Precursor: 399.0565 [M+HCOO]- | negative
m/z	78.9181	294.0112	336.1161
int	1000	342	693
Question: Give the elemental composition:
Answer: C15H19BrN2O3
Question: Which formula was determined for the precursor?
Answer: C16H20BrN2O5-
Question: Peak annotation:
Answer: 294.0112 C13H13BrNO2-; 78.9181 Br-
Question: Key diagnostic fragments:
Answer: 78.9181 = bromide
Question: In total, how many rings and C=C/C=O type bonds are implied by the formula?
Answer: 7
Question: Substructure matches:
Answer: amide, alcohol, benzene ring, piperidine, aryl bromide
Question: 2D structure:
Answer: Cc1c(Br)cccc1C(=O)N1CCCC(O)(CC(N)=O)C1
Question: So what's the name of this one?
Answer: 2-[1-(3-bromo-2-methylbenzoyl)-3-hydroxypiperidin-3-yl]acetamide
Question: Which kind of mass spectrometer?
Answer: Bruker timsTOF Pro 2
Question: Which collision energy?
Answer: 40 eV
Question: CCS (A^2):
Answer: 180.1
